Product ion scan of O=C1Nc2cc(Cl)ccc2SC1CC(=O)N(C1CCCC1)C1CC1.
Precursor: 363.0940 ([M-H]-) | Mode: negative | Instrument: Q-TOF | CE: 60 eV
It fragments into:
122.0074 22
131.9914 68
147.9878 23
156.9765 156
157.9838 350
167.9684 1000
183.9631 63
193.9831 32
